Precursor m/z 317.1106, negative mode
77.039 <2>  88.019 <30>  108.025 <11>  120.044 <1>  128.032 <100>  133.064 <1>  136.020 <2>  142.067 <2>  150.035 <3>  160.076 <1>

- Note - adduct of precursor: [M-H]-
- Calculate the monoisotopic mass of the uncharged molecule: 318.1180
- Candidate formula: C17H16F2N2O2
- Putative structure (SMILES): O=C(CCCNC(=O)c1ccccc1)Nc1c(F)cccc1F
- MS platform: Bruker timsTOF Pro 2
- CE: 60 eV
- CCS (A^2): 195.6
